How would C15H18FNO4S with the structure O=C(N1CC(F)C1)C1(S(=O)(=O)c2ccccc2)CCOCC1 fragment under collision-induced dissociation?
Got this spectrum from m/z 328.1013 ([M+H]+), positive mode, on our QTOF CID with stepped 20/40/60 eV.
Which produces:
# intense (>30%)
156.0828 / 186.0931 / 125.0069
# moderate (5-30%)
328.1012 / 187.1005 / 97.0113 / 110.0609 / 102.0353
# faint (<5%)
225.0595 / 195.0474 / 88.0558 / 83.0491 / 143.0171
Ion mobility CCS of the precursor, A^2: 164.6
